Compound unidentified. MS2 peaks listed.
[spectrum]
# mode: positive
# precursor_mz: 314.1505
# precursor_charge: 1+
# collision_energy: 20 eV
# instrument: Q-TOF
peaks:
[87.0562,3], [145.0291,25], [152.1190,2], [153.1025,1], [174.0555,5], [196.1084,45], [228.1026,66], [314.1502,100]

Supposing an [M+H]+ ion, M works out to 314.1505 - 1.0073 = 313.1432 Da.
My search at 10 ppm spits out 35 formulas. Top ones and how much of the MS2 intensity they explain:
C10H19N9OS -0.3 ppm, 100%
C17H19N3O3 +1.9 ppm, 100%
C12H20ClN7O +4.6 ppm, 100%
C11H20N7O2P +5.2 ppm, 100%
Rather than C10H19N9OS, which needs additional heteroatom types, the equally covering C17H19N3O3 is selected (+1.9 ppm, RDBE 10).
Subformula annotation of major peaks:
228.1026 C14H14NO2+, loss of C3H6N2O
196.1084 C9H14N3O2+, loss of C8H6O
174.0555 C10H8NO2+, loss of C7H12N2O
145.0291 C9H5O2+, loss of C8H15N3O
The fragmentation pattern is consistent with O=C(c1cc2ccccc2o1)N1CCC(N2CCNC2=O)CC1, formula C17H19N3O3.
